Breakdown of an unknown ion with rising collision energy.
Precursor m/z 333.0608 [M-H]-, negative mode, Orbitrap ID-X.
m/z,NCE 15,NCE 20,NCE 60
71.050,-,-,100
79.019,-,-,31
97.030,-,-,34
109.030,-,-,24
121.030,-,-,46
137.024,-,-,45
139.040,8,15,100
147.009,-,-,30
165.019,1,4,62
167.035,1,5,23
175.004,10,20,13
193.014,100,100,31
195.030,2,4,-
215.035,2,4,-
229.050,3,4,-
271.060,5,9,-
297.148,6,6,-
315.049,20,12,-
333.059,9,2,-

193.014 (C9H5O5-) is most intense at low collision energy but is overtaken by 139.040 (C7H7O3-) at high collision energy.
FORMULA: C16H14O8
NAME: Cedrin
SMILES: Cc1c(O)cc2c(c1O)C(=O)C(O)C(c1cc(O)c(O)c(O)c1)O2
